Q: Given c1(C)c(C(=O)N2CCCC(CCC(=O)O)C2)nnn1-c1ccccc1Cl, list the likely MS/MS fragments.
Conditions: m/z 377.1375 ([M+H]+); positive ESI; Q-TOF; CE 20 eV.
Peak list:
96.081  0.11 <C6H10N+>; 138.092  0.11 <C8H12NO+>; 140.108  0.36 <C8H14NO+>; 156.103  0.44 <C8H14NO2+>; 192.022  0.58; 194.038  1.00; 220.028  0.21 <C10H7ClN3O+>; 321.137  0.21; 331.122  0.09; 349.132  0.93; 359.128  0.16 <C18H20ClN4O2+>; 377.139  0.58 <C18H22ClN4O3+>
